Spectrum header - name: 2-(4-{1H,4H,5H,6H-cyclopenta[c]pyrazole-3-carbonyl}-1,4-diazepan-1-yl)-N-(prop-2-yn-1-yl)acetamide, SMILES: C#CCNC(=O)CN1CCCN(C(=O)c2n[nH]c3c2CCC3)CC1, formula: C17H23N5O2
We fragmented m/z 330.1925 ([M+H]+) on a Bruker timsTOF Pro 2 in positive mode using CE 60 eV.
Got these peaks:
(77.038 106) / (80.049 22) C5H6N+ / (113.108 21) C6H13N2+ / (134.072 69) C7H8N3+ / (135.056 999) C7H7N2O+ / (160.088 26) C9H10N3+ /
(204.113 139) C11H14N3O+
